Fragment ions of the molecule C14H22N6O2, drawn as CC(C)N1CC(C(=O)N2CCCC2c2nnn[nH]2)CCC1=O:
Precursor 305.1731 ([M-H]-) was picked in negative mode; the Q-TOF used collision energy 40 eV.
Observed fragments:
{80.050, 19} C5H6N-
{82.065, 53} C5H8N-
{112.040, 41} C5H6NO2-
{112.077, 100} C6H10NO-
{124.040, 14} C6H6NO2-
{136.077, 34} C8H10NO-
{138.078, 99} C5H8N5-
{146.061, 12} C9H8NO-
{148.076, 24} C9H10NO-
{154.086, 14} C8H12NO2-
{164.109, 49} C10H14NO-
{305.173, 23} C14H21N6O2-
